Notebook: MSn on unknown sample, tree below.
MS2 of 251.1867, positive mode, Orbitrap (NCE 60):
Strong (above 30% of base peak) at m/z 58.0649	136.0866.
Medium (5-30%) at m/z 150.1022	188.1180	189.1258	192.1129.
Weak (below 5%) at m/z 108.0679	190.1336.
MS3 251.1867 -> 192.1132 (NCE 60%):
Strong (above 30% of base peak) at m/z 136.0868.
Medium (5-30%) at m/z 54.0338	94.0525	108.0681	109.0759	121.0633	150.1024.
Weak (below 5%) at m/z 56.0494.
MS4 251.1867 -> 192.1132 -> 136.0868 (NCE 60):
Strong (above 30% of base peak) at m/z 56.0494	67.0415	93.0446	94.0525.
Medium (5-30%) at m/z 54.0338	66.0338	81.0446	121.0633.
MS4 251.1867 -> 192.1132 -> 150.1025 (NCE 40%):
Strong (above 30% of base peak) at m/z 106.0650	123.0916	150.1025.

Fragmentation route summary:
C13H23N4O+ -(C3H9N)-> C10H14N3O+ -(C3H4O)-> C7H10N3+
C13H23N4O+ -(C3H9N)-> C10H14N3O+ -(C2H2O)-> C8H12N3+
{"adduct": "[M+H]+", "formula": "C13H22N4O", "smiles": "C1N(c2cc(CC)ncn2)CCC1(O)CN(C)C"}
